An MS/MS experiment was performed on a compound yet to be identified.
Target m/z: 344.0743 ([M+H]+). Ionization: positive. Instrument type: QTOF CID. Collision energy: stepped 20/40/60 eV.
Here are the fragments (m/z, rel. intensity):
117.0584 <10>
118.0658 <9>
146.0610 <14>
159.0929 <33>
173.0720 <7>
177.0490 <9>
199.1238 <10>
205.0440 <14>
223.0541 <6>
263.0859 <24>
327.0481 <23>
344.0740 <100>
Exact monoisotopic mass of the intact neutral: 343.0660. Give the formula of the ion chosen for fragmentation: C13H18N3O4S2+. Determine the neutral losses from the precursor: H3N (ammonia) to 327.0481. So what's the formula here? C13H17N3O4S2. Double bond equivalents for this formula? 7. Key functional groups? sulfonamide, benzene ring, imidazole. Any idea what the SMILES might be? Cc1cccc(-n2ccnc2S(=O)(=O)CCCS(N)(=O)=O)c1.
